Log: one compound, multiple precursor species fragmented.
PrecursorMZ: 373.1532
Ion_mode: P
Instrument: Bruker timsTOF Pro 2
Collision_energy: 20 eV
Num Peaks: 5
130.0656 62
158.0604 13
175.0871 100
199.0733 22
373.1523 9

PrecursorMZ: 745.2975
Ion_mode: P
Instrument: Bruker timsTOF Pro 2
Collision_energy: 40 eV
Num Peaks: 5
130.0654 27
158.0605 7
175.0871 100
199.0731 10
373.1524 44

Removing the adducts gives 372.1459 from 373.1532 as [M+H]+; 372.1451 from 745.2975 as [2M+H]+.
1. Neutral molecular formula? C21H19F3N2O
2. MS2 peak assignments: from the [M+H]+ precursor, 199.0733 C11H10F3+, 175.0871 C10H11N2O+, 158.0604 C10H8NO+, 130.0656 C9H8N+
3. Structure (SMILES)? O=C(Cc1c[nH]c2ccccc12)NC1(c2cccc(C(F)(F)F)c2)CCC1
